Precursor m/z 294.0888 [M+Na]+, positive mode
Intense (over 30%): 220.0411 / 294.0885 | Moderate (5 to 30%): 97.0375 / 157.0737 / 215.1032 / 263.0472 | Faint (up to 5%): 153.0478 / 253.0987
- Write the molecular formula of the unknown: C11H17N3O3S
- Structure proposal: N(c1ccccc1C(C)NC(=O)NC)S(C)(=O)=O
- Instrument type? Bruker timsTOF Pro 2
- Collision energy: stepped 20/40/60 eV
- CCS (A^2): 162.7
